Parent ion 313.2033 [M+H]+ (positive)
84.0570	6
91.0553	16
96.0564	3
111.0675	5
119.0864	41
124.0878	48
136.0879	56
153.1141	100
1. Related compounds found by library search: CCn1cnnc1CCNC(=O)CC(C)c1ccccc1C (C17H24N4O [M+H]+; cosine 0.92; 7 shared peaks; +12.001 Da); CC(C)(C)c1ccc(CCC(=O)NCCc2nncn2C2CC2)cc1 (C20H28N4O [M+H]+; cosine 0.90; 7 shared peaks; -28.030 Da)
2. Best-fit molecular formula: C18H24N4O
3. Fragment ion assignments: 153.1141 C7H13N4+; 136.0879 C7H10N3+; 124.0878 C6H10N3+; 119.0864 C9H11+; 84.0570 C3H6N3+
4. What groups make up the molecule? amide, benzene ring
5. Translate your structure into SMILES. CC(C)(CC(=O)NCCc1nncn1C1CC1)c1ccccc1
6. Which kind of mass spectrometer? Bruker timsTOF Pro 2
7. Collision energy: 40 eV
